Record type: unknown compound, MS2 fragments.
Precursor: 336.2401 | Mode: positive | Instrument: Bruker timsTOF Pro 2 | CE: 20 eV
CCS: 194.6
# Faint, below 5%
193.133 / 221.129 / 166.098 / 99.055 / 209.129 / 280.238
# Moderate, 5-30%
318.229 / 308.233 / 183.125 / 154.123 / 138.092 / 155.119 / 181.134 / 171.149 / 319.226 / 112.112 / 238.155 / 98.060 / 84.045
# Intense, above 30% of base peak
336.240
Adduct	[M+H]+
Formula	C17H29N5O2
Smiles	CC(C)CCn1cc(C(=O)NC2CCC(=O)NC2C(C)(C)C)nn1
